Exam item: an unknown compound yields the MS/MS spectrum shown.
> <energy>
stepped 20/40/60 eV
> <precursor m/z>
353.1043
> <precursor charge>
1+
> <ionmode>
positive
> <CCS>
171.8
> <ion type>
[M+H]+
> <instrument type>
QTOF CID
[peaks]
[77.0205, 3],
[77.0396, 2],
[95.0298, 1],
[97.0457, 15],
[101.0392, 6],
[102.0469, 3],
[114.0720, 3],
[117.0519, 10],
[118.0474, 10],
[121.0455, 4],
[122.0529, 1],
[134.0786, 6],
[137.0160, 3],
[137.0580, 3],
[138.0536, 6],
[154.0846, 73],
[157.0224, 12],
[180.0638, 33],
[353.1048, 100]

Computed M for [M+H]+: 353.1043 - 1.0073 = 352.0970
Of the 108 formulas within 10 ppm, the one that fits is C15H17ClF4N2O (+1.3 ppm, RDBE 6).
MS2 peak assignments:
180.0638 C7H9F3NO+, loss of C8H9ClFN
154.0846 C6H11F3N+, loss of C9H7ClFNO
138.0536 C5H7F3N+, loss of C10H11ClFNO
118.0474 C5H6F2N+, loss of C10H12ClF2NO
117.0519 C6H7F2+, loss of C9H11ClF2N2O
Cleaved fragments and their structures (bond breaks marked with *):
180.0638 *C(=O)N1CCC(C(F)(F)F)CC1
154.0846 *N1CCC(C(F)(F)F)CC1
Annotation: O=C(NCCc1ccc(F)cc1Cl)N1CCC(C(F)(F)F)CC1, C15H17ClF4N2O
